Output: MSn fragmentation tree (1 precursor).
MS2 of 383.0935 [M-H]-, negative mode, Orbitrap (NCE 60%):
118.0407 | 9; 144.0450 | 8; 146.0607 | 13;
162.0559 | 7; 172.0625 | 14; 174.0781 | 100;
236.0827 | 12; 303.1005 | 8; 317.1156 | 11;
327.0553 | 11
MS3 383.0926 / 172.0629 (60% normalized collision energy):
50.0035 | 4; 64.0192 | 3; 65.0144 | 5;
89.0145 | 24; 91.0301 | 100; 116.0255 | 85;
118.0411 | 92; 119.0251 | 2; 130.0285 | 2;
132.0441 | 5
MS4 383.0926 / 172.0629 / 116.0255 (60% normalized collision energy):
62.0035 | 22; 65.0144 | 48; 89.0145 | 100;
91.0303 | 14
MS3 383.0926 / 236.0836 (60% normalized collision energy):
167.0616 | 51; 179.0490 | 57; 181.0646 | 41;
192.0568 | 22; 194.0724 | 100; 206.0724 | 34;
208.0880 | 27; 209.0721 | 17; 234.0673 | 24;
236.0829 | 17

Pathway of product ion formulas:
C17H15N6O3S-, minus C9H9NO3S gives C8H6N5-, minus C2H4N2 gives C6H2N3-
Identify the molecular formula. C17H16N6O3S
Please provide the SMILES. Cn1cnnc1-c1cncc(NS(=O)(=O)c2ccc3c(c2)CCC(=O)N3)c1
What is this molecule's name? N-[5-(4-methyl-4H-1,2,4-triazol-3-yl)pyridin-3-yl]-2-oxo-1,2,3,4-tetrahydroquinoline-6-sulfonamide
